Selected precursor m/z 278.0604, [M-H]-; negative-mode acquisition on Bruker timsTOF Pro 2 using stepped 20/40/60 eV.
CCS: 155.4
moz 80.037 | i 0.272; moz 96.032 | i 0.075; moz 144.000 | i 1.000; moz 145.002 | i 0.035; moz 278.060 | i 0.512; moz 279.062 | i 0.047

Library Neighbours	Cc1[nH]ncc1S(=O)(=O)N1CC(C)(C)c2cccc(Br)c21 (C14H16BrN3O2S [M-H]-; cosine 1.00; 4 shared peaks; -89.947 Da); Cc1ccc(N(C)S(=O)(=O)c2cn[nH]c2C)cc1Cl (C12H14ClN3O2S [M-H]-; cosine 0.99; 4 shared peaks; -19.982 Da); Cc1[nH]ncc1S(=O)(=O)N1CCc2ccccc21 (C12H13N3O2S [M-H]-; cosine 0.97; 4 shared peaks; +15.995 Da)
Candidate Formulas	C12H13N3O3S (-0.3 ppm), C7H16F3N3OS2 (-3.6 ppm), C9H11F6NO2 (-6.2 ppm); 40 CHNOPSFCl formulas within 10 ppm
Formula	C12H13N3O3S
Smiles	Cc1[nH]ncc1S(=O)(=O)N1CCOc2ccccc21
